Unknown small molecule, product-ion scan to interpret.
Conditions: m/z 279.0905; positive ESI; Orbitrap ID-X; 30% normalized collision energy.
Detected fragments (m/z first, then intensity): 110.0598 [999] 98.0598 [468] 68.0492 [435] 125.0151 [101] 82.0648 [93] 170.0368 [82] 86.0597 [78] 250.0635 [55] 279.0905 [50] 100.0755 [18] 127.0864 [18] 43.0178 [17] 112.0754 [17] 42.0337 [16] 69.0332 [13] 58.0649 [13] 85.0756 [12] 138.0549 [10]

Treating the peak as [M+H]+ leaves a neutral of 279.0905 - 1.0073 = 278.0832 Da.
Filtering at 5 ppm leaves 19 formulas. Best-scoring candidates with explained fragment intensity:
C10H16FN2O4P +0.2 ppm, 100%
C11H16ClFN2O3 -0.4 ppm, 96%
C9H12F2N4O4 +2.0 ppm, 100%
C14H15ClN2O2 +3.7 ppm, 100%
C13H15N2O3P +4.3 ppm, 100%
Fragment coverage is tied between C14H15ClN2O2 and C9H12F2N4O4; the assignment is C14H15ClN2O2 (+3.7 ppm, RDBE 8).
How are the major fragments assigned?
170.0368 C8H9ClNO+, loss of C6H7NO
125.0151 C7H6Cl+, loss of C7H10N2O2; chlorobenzyl
110.0598 C6H8NO+, loss of C8H8ClNO
98.0598 C5H8NO+, loss of C9H8ClNO
82.0648 C5H8N+, loss of C9H8ClNO2
68.0492 C4H6N+, loss of C10H10ClNO2
These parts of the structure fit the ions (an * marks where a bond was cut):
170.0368 *NC(=O)Cc1cccc(Cl)c1
125.0151 *Cc1cccc(Cl)c1
110.0598 *Cc1c(C)noc1C
98.0598 *c1c(C)noc1C
Confirmed: c1(C)onc(C)c1CNC(=O)Cc1cccc(Cl)c1 (C14H15ClN2O2).
